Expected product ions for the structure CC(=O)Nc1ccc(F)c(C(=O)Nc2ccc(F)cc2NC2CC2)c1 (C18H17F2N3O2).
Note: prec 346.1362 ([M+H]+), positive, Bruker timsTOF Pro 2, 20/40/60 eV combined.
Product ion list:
30-100%: m/z 180.0464 [C9H7FNO2+]
5-30%: m/z 83.0294, 110.0405 [C6H5FN+], 111.0245, 138.0368, 152.0512, 328.1259 [C18H16F2N3O+], 346.1363 [C18H18F2N3O2+]
0-5%: m/z 90.0343 [C6H4N+], 137.0515, 139.0197, 288.0943 [C15H12F2N3O+]
